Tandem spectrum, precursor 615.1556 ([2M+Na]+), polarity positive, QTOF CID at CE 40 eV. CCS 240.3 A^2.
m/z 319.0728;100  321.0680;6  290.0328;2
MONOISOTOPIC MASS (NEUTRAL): 296.0831
Formula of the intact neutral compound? C13H16N2O4S
